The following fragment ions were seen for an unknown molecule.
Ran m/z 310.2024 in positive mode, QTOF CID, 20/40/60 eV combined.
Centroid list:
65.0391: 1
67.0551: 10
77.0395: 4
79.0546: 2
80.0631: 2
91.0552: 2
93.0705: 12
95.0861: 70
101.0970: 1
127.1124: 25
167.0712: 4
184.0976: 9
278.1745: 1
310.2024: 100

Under [M+H]+, neutral M equals 310.2024 - 1.0073 = 309.1951 Da.
10 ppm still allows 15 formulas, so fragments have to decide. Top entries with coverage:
C18H23N5 -0.7 ppm, 90%
C17H27NO4 +3.6 ppm, 100%
C17H28ClN3 -6.6 ppm, 90%
The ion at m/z 278.1745 discriminates the candidates: C17H27NO4 gives C16H24NO3+, while C18H23N5 offers no subformula.
The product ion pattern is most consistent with C17H27NO4 (mass error +3.6 ppm, RDBE 5).
Consistent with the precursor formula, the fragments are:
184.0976 C9H14NO3+, loss of C8H14O
167.0712 C9H11O3+, loss of C8H17NO
127.1124 C8H15O+, loss of C9H13NO3
95.0861 C7H11+, loss of C10H17NO4
93.0705 C7H9+, loss of C10H19NO4
77.0395 C6H5+, loss of C11H23NO4
67.0551 C5H7+, loss of C12H21NO4
Matched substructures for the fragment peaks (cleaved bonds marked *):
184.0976 *NC(=O)C12CCC(C(=O)O)(CC1)C2
167.0712 *C(=O)C12CCC(C(=O)O)(CC1)C2
127.1124 *C1CC(C)(OC)C1(C)C
93.0705 *C12CCC(*)(CC1)C2
Answer: C17H27NO4, C1(C)(C)C(NC(=O)C23CCC(C(=O)O)(CC2)C3)CC1(C)OC
